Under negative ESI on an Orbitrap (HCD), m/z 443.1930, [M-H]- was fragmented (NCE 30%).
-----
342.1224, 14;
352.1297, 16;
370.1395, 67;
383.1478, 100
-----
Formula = C22H28N4O6
Fragments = 370.1395 C19H20N3O5-; 352.1297 C19H18N3O4-; 342.1224 C18H18N2O5-
Class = Anthracenes / Anthraquinones
Groups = ketone; phenol; alcohol; secondary amine; aniline nitrogen; benzene ring
Smiles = O=C1c2c(O)ccc(O)c2C(=O)c2c(NCCNCCO)ccc(NCCNCCO)c21
Name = mitoxantrone
